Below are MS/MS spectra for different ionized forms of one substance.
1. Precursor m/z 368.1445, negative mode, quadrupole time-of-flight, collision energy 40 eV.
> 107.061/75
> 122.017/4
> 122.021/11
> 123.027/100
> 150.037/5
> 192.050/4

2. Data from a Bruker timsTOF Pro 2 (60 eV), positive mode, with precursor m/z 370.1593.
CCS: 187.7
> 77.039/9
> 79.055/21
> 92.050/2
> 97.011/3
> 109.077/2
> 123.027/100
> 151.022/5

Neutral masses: 369.1518 from 368.1445 as [M-H]-; 369.1520 from 370.1593 as [M+H]+.
FORMULA	C20H23N3O2S
FRAGMENTS	from the [M+H]+ precursor, 151.022 C8H7OS+; 123.027 C7H7S+; 79.055 C6H7+; 77.039 C6H5+
SMILES	Cc1ccc(NC(=O)C2CCCN(C(=O)c3sccc3C3CC3)C2)nc1
